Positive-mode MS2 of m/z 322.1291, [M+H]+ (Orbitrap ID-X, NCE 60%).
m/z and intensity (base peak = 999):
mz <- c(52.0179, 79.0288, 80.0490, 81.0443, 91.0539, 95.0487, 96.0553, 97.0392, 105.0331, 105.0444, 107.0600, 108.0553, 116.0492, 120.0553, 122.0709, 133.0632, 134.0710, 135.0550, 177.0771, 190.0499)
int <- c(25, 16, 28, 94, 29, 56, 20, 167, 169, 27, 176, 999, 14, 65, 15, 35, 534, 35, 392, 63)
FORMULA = C17H15N5O2
SMILES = O=C(NC1CN(c2cnccn2)C1)c1cc(-c2ccccc2)on1
NAME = 5-phenyl-N-[1-(pyrazin-2-yl)azetidin-3-yl]-1,2-oxazole-3-carboxamide
